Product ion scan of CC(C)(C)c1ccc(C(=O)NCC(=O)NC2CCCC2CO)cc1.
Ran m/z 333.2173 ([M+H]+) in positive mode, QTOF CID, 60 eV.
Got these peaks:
77.040 [3] <C6H5+>, 79.055 [5] <C6H7+>, 81.071 [8] <C6H9+>, 91.055 [25], 93.071 [3], 103.055 [4], 105.071 [29], 115.055 [4] <C9H7+>, 117.071 [11] <C9H9+>, 118.079 [43] <C9H10+>, 131.087 [4] <C10H11+>, 133.102 [13] <C10H13+>, 146.074 [43] <C10H10O+>, 161.097 [100] <C11H13O+>
